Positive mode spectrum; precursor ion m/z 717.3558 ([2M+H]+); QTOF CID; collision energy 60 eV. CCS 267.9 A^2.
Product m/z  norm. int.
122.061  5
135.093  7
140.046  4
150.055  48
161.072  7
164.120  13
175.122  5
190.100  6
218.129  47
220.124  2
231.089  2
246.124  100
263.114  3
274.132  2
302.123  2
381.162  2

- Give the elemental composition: C17H22N6O3
- Fragment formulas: 246.124 C13H16N3O2+; 218.129 C12H16N3O+; 150.055 C8H8NO2+
- SMILES: Cc1c(C2C(C(=O)N(C)Cc3ncon3)CC(=O)N2C2CC2)cnn1C
